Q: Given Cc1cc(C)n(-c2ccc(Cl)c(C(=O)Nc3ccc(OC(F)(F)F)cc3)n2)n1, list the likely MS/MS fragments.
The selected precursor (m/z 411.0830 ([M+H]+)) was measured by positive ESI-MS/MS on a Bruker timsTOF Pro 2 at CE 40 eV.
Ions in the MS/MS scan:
mz: 171.079, int: 1000
mz: 206.048, int: 643
mz: 393.073, int: 95
mz: 170.071, int: 50
mz: 234.044, int: 49
